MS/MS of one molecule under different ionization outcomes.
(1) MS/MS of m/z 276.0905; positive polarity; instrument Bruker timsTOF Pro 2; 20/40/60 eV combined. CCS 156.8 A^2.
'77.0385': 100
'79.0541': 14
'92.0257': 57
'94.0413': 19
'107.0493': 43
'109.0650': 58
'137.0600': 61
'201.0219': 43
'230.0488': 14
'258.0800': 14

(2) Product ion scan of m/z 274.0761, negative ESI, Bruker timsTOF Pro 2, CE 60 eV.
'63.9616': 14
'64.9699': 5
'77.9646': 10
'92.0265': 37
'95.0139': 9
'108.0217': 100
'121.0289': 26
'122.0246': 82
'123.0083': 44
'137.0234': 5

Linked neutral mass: 275.0832 from 276.0905 as [M+H]+; 275.0834 from 274.0761 as [M-H]-
Top-ranked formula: C11H17NO5S. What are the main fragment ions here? from the [M-H]- precursor, 121.0289 C7H5O2-; 92.0265 C6H4O-; 77.9646 NO2S-; 64.9699 HO2S-; 63.9616 O2S-. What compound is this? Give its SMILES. C(CO)CNS(=O)(=O)c1cc(OC)ccc1OC.
